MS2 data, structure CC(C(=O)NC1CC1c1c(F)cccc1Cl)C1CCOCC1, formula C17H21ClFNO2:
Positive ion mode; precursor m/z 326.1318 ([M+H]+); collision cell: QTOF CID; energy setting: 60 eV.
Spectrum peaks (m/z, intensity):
strong (>30%): 83.0498 [C5H7O+] 133.0453 [C9H6F+] 134.0533 [C9H7F+] 143.0066 [C7H5ClF+]
medium (5-30%): 77.0391 [C6H5+] 95.0861 [C7H11+] 97.0651 [C6H9O+] 130.0660 150.0714 [C9H9FN+] 186.0483 [C9H10ClFN+]
weak (<5%): 79.0549 93.0710 107.0293 [C7H4F+] 169.0222 [C9H7ClF+] 171.0255
